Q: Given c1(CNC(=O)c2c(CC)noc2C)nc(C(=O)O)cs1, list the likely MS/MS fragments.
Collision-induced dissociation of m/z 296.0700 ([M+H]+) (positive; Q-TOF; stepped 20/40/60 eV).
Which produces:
68.0143 30
96.0452 41
111.9865 3
138.0557 100
141.0122 9
141.9962 5
278.0601 8
296.0708 6
